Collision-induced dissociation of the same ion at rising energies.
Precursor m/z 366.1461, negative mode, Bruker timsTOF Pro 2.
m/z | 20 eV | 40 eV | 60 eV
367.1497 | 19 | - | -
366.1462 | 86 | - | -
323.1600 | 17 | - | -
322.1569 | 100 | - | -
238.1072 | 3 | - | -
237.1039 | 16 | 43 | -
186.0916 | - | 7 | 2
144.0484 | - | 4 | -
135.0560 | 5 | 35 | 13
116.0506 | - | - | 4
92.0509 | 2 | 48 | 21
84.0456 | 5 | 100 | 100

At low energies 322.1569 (C19H20N3O2-) dominates the spectrum; 84.0456 (C4H6NO-) does so at high energies.
- Which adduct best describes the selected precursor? [M-H]-
- Assigned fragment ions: 322.1569 C19H20N3O2-, 237.1039 C15H13N2O-, 135.0560 C7H7N2O-, 92.0509 C6H6N-, 84.0456 C4H6NO-
- What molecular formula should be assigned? C20H21N3O4
- Best-matching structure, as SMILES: Cc1ncc(C(=O)O)cc1C(=O)NCc1ccc(CN2CCCC2=O)cc1
